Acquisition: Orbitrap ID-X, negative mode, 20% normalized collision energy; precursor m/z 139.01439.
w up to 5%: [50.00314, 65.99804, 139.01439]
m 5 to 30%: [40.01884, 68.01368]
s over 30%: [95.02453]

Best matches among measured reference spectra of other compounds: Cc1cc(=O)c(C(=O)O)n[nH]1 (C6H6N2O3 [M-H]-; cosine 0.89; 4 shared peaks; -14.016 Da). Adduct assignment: [M-H]-. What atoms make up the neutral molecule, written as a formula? C5H4N2O3. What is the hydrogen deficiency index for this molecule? 5. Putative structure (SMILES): O=C(O)c1n[nH]ccc1=O.
